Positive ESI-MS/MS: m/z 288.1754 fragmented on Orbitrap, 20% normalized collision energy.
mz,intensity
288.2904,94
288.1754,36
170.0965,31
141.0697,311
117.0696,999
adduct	[M+H]+
neutral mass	287.1674
formula	C21H21N
fragments	170.0965 C12H12N+, 141.0697 C11H9+, 117.0696 C9H9+
class	Benzenoids > Naphthalenes
smiles	CN(CC=Cc1ccccc1)Cc1cccc2ccccc12
name	Naftifine
